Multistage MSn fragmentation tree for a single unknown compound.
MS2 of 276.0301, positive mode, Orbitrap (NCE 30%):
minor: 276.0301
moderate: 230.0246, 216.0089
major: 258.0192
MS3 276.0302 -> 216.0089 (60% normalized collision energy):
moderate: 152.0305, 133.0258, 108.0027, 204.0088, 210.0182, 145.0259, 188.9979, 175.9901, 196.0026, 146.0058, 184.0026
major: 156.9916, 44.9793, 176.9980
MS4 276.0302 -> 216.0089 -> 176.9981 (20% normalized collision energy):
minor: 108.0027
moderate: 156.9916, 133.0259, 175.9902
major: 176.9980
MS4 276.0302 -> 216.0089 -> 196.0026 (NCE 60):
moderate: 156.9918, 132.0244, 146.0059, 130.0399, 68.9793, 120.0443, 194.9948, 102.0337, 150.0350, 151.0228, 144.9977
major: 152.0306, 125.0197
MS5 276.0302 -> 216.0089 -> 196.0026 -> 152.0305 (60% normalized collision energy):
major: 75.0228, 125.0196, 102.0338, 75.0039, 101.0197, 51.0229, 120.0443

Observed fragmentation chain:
C11H9F3NO2S+ -(C2H4O2)-> C9H5F3NS+ -(C2HN)-> C7H4F3S+
C11H9F3NO2S+ -(C2H4O2)-> C9H5F3NS+ -(FH)-> C9H4F2NS+ -(CS)-> C8H4F2N+
{"adduct": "[M+H]+", "formula": "C11H8F3NO2S", "smiles": "O=C(O)CCc1nc2cc(C(F)(F)F)ccc2s1"}
